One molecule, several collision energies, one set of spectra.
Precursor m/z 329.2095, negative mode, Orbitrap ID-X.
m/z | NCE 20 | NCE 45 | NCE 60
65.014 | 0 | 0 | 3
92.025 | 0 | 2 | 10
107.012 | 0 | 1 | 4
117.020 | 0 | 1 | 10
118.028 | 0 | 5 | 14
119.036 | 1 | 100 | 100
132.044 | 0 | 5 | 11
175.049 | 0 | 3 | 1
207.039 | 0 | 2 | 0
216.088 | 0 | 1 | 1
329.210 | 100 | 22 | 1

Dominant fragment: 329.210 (C17H25N6O-) at low energy, 119.036 (C5H3N4-) at high energy.
ADDUCT: [M-H]-
FRAGMENTS: 119.036 C5H3N4-, 118.028 C5H2N4-, 117.020 C5HN4-
FORMULA: C17H26N6O
SMILES: c12ncnc(C(=O)NCC(C)(C)N3CC(C)CC(C)C3)c1[nH]cn2
